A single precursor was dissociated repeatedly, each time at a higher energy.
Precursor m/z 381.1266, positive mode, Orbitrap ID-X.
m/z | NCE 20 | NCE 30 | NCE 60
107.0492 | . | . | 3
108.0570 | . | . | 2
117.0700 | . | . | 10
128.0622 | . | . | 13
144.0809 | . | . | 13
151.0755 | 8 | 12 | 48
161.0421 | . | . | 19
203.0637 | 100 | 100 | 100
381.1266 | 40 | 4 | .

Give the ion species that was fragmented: [M+H]+. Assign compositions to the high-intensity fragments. 203.0637 C11H11N2S+, 151.0755 C9H11O2+, 117.0700 C9H9+. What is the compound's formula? C21H20N2O3S. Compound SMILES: COc1ccc(CC(=O)Nc2nc3c(s2)CCc2ccccc2-3)cc1OC.
